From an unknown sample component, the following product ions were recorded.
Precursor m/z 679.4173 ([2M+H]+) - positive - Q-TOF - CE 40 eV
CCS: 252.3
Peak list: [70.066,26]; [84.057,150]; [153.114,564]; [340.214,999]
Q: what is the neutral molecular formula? C19H25N5O
Deduced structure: Cn1cnnc1C1CCCN1C(=O)NCCC1Cc2ccccc2C1
